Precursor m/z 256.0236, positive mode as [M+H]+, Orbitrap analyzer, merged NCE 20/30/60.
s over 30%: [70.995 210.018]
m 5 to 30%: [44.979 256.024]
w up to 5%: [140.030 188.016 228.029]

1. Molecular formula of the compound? C11H7F2NO2S
2. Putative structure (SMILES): O=C(O)Cc1csc(-c2ccc(F)c(F)c2)n1
3. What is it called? 2-[2-(3,4-difluorophenyl)-1,3-thiazol-4-yl]acetic acid
